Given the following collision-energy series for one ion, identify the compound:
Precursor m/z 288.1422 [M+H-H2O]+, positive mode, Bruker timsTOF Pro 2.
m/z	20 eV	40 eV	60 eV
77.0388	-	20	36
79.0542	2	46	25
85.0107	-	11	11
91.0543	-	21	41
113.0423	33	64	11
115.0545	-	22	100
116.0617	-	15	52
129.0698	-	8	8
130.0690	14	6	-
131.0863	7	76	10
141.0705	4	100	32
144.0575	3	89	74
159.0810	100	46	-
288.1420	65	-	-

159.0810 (C11H11O+) dominates at low energy and 115.0545 (C9H7+) at high energy.
1. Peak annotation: 159.0810 C11H11O+; 144.0575 C10H8O+; 141.0705 C11H9+; 131.0863 C10H11+; 130.0690 C6H12NS+; 116.0617 C9H8+; 115.0545 C9H7+; 113.0423 C6H9S+
2. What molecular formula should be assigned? C17H23NO2S
3. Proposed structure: Cc1ccccc1C1CC1C(=O)NCC1(O)CCSCC1
